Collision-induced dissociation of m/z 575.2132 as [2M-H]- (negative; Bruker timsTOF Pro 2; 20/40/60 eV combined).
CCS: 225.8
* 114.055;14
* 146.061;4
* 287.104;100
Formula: C15H16N2O4
Fragments: 287.104 C15H15N2O4-, 146.061 C9H8NO-, 114.055 C5H8NO2-
Smiles: O=C(CN1Cc2ccccc2C1=O)NC1CC(C(=O)O)C1
